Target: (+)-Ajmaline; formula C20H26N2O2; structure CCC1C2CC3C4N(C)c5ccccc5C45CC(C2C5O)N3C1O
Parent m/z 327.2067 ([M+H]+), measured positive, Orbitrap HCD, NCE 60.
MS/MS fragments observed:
80.049[15.3]
108.081[15.5] C7H10N+
110.060[11.2]
110.096[26.2]
132.081[11.8] C9H10N+
138.091[15.8]
144.081[97.5] C10H10N+
146.096[12.5] C10H12N+
157.089[13.7] C11H11N+
158.096[100.0] C11H12N+
170.097[20.1] C12H12N+
182.097[38.0] C13H12N+
184.112[18.6] C13H14N+
194.097[24.2] C14H12N+
196.112[11.2] C14H14N+
210.128[32.6] C15H16N+
212.107[11.3] C14H14NO+
220.113[15.2] C16H14N+
239.155[14.9] C16H19N2+
327.208[24.3] C20H27N2O2+
